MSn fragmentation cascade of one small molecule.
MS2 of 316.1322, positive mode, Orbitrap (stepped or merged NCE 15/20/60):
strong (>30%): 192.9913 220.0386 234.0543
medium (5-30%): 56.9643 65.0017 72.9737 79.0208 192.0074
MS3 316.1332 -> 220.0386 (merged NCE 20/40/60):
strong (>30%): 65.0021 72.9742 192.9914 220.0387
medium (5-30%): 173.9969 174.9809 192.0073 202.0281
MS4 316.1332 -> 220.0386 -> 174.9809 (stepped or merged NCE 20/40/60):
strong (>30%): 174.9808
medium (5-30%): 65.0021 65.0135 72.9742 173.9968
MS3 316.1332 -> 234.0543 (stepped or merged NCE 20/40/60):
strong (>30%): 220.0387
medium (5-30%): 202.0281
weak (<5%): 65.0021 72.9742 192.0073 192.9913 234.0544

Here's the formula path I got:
C13H22N3O4S+ -(C7H12)-> C6H10N3O4S+ -(C2H7N)-> C4H3N2O4S+
C13H22N3O4S+ -(C6H10)-> C7H12N3O4S+
{"adduct": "[M+H]+", "formula": "C13H21N3O4S", "smiles": "CCN(C1CCCCC1)S(=O)(=O)c1cc(C(=O)OC)n[nH]1", "name": "methyl 5-[cyclohexyl(ethyl)sulfamoyl]-1H-pyrazole-3-carboxylate"}
